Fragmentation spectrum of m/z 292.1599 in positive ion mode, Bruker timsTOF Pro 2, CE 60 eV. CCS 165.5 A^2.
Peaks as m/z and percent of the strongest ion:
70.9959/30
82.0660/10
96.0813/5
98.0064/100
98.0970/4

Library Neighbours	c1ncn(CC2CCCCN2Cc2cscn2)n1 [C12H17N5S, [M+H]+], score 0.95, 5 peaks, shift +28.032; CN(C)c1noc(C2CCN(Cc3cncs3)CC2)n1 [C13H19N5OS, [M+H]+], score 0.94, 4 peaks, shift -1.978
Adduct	[M+H]+
Neutral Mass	291.1518
Formula	C14H21N5S
Fragments	98.0064 C4H4NS+, 96.0813 C6H10N+, 82.0660 C5H8N+
Smiles	C1CCN(Cc2cscn2)C(Cn2nc(C)nc2C)C1
